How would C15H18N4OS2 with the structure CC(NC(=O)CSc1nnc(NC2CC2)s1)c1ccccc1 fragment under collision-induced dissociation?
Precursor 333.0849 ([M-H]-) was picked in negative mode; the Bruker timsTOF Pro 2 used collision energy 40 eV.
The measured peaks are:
81.046(0.151)  89.948(0.066)  142.975(0.027)(C4H3N2S2-)  143.982(1.000)(C4H4N2S2-)
169.983(0.086)(C5H4N3S2-)  170.991(0.031)  194.065(0.380)(C10H12NOS-)
